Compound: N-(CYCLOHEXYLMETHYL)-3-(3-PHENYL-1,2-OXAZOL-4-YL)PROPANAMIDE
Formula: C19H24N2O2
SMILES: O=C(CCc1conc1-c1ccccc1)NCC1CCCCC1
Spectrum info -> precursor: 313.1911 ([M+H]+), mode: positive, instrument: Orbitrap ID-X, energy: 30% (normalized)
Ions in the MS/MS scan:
**INTENSE [above 30% of base peak]** 132.0806; 158.0599; 182.1539; 200.0705; 269.2013
**MODERATE [5-30%]** 55.0542; 86.0599; 97.1010; 121.0646; 146.0599; 168.1383; 172.0758; 173.1074; 176.0706; 199.0865; 313.1897
